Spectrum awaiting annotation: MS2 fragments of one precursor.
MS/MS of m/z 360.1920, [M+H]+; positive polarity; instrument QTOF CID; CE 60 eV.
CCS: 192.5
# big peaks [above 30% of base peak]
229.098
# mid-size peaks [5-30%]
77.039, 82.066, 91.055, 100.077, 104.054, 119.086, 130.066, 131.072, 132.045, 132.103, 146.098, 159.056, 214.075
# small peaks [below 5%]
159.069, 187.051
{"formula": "C19H25N3O4", "smiles": "c1(C(C)C)cccc(-n2cc(O)c(C(=O)N3CC(OC)CC3CO)n2)c1"}
